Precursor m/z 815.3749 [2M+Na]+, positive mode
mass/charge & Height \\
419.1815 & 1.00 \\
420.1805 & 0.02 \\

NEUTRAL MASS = 396.1910
FORMULA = C20H24N6O3
PRECURSOR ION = C40H48N12NaO6+
INSTRUMENT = Bruker timsTOF Pro 2
COLLISION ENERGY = 20/40/60 eV combined
